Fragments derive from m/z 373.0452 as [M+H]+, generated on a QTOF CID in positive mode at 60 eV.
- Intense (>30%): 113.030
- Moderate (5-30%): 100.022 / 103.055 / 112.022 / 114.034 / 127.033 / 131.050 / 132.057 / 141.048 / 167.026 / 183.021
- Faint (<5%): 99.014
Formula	C15H17ClN2O3S2
Smiles	Cc1ncsc1CN(C)S(=O)(=O)c1cc(Cl)c2c(c1)CC(C)O2
